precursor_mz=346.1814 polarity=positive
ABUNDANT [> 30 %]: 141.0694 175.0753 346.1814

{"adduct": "[M+H]+", "candidate_formulas": "C11H26F2N5O3P (0.0 ppm), C18H26F3NS (+0.9 ppm), C12H28FN3O5S (+2.2 ppm), C15H27F4NOS (-2.4 ppm), C23H23NO2 (+3.6 ppm); 20 CHNOPSFCl formulas within 5 ppm", "formula": "C23H23NO2", "smiles": "CN(Cc1cccc2ccccc12)C(=O)c1ccc2c(c1)CC(C)(C)O2", "instrument": "Orbitrap ID-X", "collision_energy": "NCE 20%"}
